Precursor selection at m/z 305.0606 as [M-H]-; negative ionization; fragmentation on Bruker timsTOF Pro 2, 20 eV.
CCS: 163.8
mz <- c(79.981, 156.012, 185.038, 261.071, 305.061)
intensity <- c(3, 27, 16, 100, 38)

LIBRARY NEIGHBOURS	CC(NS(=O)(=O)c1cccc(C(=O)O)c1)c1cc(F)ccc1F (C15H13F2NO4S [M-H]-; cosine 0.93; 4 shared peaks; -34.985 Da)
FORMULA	C14H14N2O4S
GROUPS	carboxylic acid; sulfonamide; benzene ring; pyridine
SMILES	c1ccc(C(C)NS(=O)(=O)c2cccc(C(=O)O)c2)nc1
NAME	3-{[1-(pyridin-2-yl)ethyl]sulfamoyl}benzoic acid
